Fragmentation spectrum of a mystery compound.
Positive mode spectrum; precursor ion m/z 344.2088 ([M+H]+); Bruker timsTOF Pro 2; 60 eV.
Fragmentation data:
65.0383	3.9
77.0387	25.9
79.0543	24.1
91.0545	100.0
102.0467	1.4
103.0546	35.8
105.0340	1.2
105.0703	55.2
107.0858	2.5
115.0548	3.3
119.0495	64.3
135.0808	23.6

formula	C18H25N5O2
groups	methoxy; aniline nitrogen; benzene ring
smiles	COCc1ccc(Cn2nnnc2N2CCOCC3(CCC3)C2)cc1
name	9-(1-{[4-(methoxymethyl)phenyl]methyl}-1H-1,2,3,4-tetrazol-5-yl)-6-oxa-9-azaspiro[3.6]decane
